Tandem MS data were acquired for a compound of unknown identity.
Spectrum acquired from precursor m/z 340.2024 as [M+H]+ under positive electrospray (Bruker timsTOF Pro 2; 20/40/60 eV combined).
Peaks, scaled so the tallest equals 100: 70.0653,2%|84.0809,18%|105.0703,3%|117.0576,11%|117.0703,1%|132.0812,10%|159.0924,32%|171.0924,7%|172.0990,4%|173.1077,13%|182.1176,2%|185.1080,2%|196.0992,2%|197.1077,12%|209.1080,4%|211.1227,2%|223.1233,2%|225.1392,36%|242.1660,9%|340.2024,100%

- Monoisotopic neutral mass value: 339.1947
- Which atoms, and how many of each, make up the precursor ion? C20H26N3O2+
- Annotated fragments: 225.1392 C15H17N2+; 197.1077 C13H13N2+; 173.1077 C11H13N2+; 159.0924 C10H11N2+; 84.0809 C5H10N+
- Fragment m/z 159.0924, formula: C10H11N2+
- Lost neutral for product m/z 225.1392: C5H9NO2
- Notable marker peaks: 84.0809 = tetrahydropyridinium (piperidine type)
- Suggest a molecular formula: C20H25N3O2
- Rings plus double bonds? 10
- Which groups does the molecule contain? amide, benzene ring, piperidine, imidazole
- Assigned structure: Cc1ccc(-c2c[nH]c(C3CCCCN3C(=O)C3CCOC3)n2)cc1
